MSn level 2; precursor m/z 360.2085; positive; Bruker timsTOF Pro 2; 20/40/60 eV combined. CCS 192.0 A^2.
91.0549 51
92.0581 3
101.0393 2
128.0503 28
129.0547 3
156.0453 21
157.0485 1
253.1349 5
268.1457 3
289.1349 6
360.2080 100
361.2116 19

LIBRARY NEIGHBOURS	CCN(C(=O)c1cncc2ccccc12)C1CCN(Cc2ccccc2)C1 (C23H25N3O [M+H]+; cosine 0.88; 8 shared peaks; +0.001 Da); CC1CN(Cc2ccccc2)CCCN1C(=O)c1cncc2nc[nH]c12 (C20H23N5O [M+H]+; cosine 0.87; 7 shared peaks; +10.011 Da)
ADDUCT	[M+H]+
CANDIDATE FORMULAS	C17H27F2N3O3 (-2.3 ppm), C23H25N3O (+4.1 ppm), C12H25N9O4 (-4.8 ppm), C14H28F3N3O4 (-5.5 ppm); 40 CHNOPSFCl formulas within 10 ppm
FORMULA	C23H25N3O
NAME	4-(4-benzyl-3-ethylpiperazine-1-carbonyl)isoquinoline
SMILES	CCC1CN(C(=O)c2cncc3ccccc23)CCN1Cc1ccccc1
